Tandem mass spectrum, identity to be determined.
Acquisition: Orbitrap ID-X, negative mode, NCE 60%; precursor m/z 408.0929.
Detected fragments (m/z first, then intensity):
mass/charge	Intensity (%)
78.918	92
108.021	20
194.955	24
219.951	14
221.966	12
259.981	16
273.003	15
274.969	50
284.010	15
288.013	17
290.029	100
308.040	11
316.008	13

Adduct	[M-H]-
Neutral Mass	409.1001
Precursor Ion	C18H23BrN3O3-
Fragments	290.029 C13H13BrN3-; 288.013 C13H11BrN3-; 273.003 C13H10BrN2-; 219.951 C8H3BrN3-; 78.918 Br-
Diagnostic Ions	78.918 = bromide
Formula	C18H24BrN3O3
Groups	amide, aniline nitrogen, carbamate, benzene ring, piperidine, pyrrolidine, aryl bromide
Smiles	CC(C)(C)OC(=O)N1C2CCC(C2)C1C(=O)Nc1ccc(Br)cc1N
